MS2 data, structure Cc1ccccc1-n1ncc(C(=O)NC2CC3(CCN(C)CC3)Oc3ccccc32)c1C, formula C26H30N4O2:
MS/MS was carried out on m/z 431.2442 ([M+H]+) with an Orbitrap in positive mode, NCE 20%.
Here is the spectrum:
strong (>30%): 216.1382
medium (5-30%): 431.2445 199.0864 112.1116
weak (<5%): 320.1390 44.0492
